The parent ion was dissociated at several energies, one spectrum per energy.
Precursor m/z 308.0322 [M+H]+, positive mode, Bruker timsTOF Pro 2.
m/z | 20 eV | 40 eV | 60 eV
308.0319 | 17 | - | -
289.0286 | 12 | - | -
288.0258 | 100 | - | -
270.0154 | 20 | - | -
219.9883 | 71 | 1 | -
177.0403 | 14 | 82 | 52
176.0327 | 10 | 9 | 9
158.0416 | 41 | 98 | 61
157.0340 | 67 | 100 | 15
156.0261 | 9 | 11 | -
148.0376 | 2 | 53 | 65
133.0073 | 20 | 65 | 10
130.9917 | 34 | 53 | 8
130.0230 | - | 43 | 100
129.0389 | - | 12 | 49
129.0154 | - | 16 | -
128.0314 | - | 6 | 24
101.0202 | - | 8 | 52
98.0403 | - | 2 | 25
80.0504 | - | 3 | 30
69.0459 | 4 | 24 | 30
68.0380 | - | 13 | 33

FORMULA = C10H8F3N3O3S
NAME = N-[2-hydroxy-5-(trifluoromethyl)phenyl]-1H-pyrazole-4-sulfonamide
SMILES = O=S(=O)(Nc1cc(C(F)(F)F)ccc1O)c1cn[nH]c1
